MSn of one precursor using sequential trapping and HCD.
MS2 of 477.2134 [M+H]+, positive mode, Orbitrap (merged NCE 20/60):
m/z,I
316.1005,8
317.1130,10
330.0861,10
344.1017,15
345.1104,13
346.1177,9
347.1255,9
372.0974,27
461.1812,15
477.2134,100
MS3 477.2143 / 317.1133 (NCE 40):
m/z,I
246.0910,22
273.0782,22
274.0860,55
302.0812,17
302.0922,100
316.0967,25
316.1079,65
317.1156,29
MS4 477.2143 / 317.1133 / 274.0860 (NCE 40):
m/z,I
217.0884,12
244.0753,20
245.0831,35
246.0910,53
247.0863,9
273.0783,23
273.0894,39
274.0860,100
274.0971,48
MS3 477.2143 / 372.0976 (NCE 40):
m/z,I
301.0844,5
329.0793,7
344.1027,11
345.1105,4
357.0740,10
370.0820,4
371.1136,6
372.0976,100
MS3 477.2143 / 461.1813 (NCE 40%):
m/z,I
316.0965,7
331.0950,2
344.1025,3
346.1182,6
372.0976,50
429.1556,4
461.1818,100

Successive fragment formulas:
C26H29N4O5+, minus C5H15NO gives C21H14N3O4+
C26H29N4O5+, minus CH4 gives C25H25N4O5+
Formula	C26H28N4O5
Smiles	COCCCNC(=O)c1cc(-c2ccc(OC)c(OC)c2)nc2n[nH]c(-c3ccc(OC)cc3)c12
